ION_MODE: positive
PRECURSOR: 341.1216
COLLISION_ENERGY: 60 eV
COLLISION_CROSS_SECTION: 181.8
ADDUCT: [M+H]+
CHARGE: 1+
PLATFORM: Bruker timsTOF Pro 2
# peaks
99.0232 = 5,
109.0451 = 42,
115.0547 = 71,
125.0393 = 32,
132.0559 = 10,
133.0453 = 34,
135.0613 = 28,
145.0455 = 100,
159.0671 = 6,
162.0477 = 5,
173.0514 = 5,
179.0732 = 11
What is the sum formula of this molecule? C18H14F2N4O
Substance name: (1R,2R)-N-[3-fluoro-2-(1H-1,2,4-triazol-3-yl)phenyl]-2-(4-fluorophenyl)cyclopropane-1-carboxamide
Predicted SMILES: O=C(Nc1cccc(F)c1-c1nc[nH]n1)C1CC1c1ccc(F)cc1
